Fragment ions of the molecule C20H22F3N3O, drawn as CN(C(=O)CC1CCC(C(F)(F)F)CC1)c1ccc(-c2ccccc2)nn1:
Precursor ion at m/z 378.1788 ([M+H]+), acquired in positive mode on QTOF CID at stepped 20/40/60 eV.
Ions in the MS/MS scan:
mass: 77.0386 93.0450 125.0765 143.0736 145.0819 155.0611 157.0774 158.0844 173.0715 186.1034 206.1158 378.1792
Abund: 3 5 7 4 8 5 3 3 7 100 36 75
Ion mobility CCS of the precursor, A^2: 195.0
